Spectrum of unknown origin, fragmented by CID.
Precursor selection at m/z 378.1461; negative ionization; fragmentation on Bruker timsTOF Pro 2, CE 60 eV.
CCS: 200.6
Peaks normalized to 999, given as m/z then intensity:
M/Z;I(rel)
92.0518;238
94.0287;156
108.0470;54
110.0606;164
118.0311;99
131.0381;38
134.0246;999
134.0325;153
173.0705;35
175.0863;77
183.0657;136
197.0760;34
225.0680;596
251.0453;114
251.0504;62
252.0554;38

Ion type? [M-H]-
Give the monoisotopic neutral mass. 379.1532
Precursor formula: C21H20N3O4-
Annotate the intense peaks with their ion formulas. 225.0680 C13H9N2O2-; 134.0246 C7H4NO2-; 92.0518 C6H6N-
m/z 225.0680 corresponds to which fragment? C13H9N2O2-
For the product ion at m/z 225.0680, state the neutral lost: C8H11NO2
Deduce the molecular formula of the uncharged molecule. C21H21N3O4
Rings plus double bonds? 13
Which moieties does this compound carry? amide, methoxy, benzene ring
Give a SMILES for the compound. O=C(Nc1cccc(OC)c1)c1cccc(NC(=O)Cc2c(C)noc2C)c1
Molecule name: 3-[2-(3,5-dimethyl-1,2-oxazol-4-yl)acetamido]-N-(3-methoxyphenyl)benzamide
